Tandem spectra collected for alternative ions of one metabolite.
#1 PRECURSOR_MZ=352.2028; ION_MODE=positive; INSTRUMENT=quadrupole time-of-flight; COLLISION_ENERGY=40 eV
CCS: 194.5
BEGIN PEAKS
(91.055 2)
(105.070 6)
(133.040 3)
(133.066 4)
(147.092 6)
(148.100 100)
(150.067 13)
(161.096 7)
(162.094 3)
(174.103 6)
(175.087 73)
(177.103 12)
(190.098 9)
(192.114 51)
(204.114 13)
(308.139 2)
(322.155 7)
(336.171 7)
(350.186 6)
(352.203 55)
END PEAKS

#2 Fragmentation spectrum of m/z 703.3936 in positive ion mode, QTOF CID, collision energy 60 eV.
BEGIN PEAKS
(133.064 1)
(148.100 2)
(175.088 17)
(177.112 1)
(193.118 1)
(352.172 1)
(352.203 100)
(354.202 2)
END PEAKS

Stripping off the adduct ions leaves 351.1955 from 352.2028 as [M+H]+, 351.1932 from 703.3936 as [2M+H]+.
1. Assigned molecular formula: C21H25N3O2
2. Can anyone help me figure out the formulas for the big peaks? from the [M+H]+ precursor, 204.114 C11H14N3O+; 192.114 C10H14N3O+; 175.087 C10H11N2O+; 150.067 C7H8N3O+; 148.100 C9H12N2+
3. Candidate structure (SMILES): COc1ccccc1C1(CNC(=O)c2ccc(N3CCCC3)nc2)CC1
4. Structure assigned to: N-{[1-(2-methoxyphenyl)cyclopropyl]methyl}-6-(pyrrolidin-1-yl)pyridine-3-carboxamide
